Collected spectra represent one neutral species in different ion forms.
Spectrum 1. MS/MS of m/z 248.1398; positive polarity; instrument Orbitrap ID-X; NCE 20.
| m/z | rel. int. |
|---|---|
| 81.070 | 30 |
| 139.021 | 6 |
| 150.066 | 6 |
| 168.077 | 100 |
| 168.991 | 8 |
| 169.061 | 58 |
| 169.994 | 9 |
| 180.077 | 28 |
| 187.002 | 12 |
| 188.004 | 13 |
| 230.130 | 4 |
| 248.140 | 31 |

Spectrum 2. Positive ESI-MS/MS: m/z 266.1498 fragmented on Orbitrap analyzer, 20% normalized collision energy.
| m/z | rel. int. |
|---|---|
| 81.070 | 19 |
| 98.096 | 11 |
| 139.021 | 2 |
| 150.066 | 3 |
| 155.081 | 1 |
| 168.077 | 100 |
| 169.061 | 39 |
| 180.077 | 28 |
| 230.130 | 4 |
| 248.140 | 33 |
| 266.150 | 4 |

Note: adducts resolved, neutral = 265.1431 from 248.1398 as [M+H-H2O]+; 265.1425 from 266.1498 as [M+H]+.
1. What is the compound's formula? C13H19N3O3
2. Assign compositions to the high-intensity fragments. from the [M+H-H2O]+ precursor, 230.130 C13H16N3O+; 180.077 C8H10N3O2+; 168.077 C7H10N3O2+; 150.066 C7H8N3O+; 81.070 C6H9+
3. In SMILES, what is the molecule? Cc1n[nH]c(=O)c(C(=O)NCC2CCCC2O)c1C
